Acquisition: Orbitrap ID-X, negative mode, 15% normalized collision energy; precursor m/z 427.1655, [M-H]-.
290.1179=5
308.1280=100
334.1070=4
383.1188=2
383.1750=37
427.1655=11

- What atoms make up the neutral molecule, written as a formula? C26H24N2O4
- What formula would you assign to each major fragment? 383.1750 C25H23N2O2-; 334.1070 C20H16NO4-; 308.1280 C19H18NO3-; 290.1179 C19H16NO2-
- Calculate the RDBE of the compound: 16
- Can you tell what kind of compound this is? Organic oxygen compounds > Organooxygen compounds > Carbonyl compounds
- Present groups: carboxylic acid, ketone, urea, benzene ring
- Deduced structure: O=C(Nc1ccccc1)Nc1ccc(-c2ccc(C(=O)C3CCCC3C(=O)O)cc2)cc1
